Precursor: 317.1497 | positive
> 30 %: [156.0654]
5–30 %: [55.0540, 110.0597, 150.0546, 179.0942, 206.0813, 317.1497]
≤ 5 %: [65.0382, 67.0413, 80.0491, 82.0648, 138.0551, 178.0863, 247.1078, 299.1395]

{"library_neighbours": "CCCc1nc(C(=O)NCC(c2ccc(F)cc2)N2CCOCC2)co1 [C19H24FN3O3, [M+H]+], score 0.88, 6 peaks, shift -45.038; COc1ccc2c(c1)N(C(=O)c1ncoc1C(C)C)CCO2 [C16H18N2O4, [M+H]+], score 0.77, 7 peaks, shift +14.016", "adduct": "[M+H]+", "neutral_mass": "316.1423", "formula": "C17H20N2O4", "fragments": "206.0813 C11H12NO3+; 179.0942 C10H13NO2+; 150.0546 C8H8NO2+; 110.0597 C6H8NO+; 80.0491 C5H6N+", "smiles": "CCCc1nc(C(=O)N2CC(C)Oc3ccc(OC)cc32)co1", "instrument": "Orbitrap ID-X", "collision_energy": "merged NCE 20/30/60"}
